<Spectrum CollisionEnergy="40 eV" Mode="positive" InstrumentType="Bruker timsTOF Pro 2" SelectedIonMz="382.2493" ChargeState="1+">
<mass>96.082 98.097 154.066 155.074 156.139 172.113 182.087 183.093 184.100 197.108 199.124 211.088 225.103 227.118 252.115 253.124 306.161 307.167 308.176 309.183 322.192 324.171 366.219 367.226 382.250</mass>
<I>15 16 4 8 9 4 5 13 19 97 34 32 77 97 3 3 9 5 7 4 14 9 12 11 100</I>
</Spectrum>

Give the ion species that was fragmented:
[M+H]+
What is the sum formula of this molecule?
C23H31N3O2
Please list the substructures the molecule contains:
amide; aniline nitrogen; benzene ring; pyridine
Identified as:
N,N-dimethyl-4-[5-(4-propoxyazepane-1-carbonyl)pyridin-3-yl]aniline
Candidate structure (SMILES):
CCCOC1CCCN(C(=O)c2cncc(-c3ccc(N(C)C)cc3)c2)CC1
